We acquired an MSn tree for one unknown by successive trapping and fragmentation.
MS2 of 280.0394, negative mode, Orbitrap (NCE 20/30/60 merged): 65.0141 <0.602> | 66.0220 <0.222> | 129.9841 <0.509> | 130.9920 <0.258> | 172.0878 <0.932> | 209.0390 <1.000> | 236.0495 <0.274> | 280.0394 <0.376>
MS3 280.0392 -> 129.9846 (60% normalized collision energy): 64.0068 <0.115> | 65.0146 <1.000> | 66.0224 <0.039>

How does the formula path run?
C11H10N3O4S- -(C8H8NO2)-> C3H2N2O2S-
Q: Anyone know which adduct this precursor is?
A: [M-H]-
Q: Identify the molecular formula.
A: C11H11N3O4S
Q: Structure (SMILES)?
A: CN(c1ccccc1C(=O)O)S(=O)(=O)c1cn[nH]c1
